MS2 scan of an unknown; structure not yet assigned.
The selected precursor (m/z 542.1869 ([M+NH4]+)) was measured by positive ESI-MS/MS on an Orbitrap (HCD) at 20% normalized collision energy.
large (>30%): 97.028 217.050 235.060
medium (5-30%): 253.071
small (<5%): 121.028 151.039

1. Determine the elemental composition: C24H28O13
2. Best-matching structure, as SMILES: O=C(OCC1(O)COC(OC2C(Oc3ccc(O)cc3)OC(CO)C(O)C2O)C1O)c1ccc(O)cc1
